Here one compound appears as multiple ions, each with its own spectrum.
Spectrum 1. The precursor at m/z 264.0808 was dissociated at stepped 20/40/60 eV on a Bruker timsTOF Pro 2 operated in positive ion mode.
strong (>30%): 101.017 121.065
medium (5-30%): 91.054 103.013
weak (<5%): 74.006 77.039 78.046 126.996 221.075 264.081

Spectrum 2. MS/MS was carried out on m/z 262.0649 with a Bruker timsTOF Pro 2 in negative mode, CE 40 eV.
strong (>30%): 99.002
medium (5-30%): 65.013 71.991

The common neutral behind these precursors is 263.0735 from 264.0808 as [M+H]+, 263.0722 from 262.0649 as [M-H]-.
Q: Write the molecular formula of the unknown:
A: C12H13N3O2S
Q: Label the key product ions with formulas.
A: from the [M-H]- precursor, 99.002 C3H3N2S-
Q: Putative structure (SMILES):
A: COc1cccc(CNC(=O)Nc2nccs2)c1
